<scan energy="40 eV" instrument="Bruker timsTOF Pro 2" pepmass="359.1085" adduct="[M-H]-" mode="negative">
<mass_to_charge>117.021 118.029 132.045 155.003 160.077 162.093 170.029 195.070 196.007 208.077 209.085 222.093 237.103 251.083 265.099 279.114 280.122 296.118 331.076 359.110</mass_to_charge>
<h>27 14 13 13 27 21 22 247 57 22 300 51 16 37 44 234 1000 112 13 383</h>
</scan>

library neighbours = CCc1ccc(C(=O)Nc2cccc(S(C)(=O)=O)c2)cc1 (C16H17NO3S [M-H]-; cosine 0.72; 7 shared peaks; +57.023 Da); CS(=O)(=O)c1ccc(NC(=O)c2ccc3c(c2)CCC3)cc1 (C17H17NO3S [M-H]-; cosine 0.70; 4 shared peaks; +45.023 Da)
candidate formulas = C18H20N2O4S (+3.9 ppm), C15H22ClFN4OS (-8.1 ppm), C22H12N6 (+9.5 ppm), C12H25ClN2O6S (+10.0 ppm); 107 CHNOPSFCl formulas within 10 ppm
formula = C18H20N2O4S
smiles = CCN(C)C(=O)c1cccc(C(=O)Nc2ccc(S(C)(=O)=O)cc2)c1
